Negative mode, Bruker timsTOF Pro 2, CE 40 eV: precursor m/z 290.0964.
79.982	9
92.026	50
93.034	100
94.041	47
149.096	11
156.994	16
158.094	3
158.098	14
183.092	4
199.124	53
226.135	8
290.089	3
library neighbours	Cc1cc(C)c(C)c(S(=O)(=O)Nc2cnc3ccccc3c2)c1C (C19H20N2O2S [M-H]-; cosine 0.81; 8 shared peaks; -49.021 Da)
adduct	[M-H]-
formula	C14H17N3O2S
smiles	Cc1cc(C)c(C)c(S(=O)(=O)Nc2cnccn2)c1C
